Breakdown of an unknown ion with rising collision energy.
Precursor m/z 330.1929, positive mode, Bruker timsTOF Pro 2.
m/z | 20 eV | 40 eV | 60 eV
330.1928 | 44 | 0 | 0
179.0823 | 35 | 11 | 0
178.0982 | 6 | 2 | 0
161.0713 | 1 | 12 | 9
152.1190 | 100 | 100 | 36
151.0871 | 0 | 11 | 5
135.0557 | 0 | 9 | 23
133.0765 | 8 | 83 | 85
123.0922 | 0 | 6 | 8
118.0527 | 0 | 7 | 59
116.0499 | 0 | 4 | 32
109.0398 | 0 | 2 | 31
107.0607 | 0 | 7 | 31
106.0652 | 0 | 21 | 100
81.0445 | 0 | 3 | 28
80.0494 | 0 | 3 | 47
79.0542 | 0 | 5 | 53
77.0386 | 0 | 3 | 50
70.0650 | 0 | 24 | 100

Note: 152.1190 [C8H14N3+] is the top peak at low CE, replaced by 70.0650 [C4H8N+] once the energy is high.
Adduct: [M+H]+
Formula: C17H23N5O2
Name: 4-methyl-1-{1-[3-(oxan-4-yl)-1H-pyrazole-4-carbonyl]pyrrolidin-3-yl}-1H-pyrazole
Smiles: c1c(C)cnn1C1CCN(C(=O)c2c[nH]nc2C2CCOCC2)C1
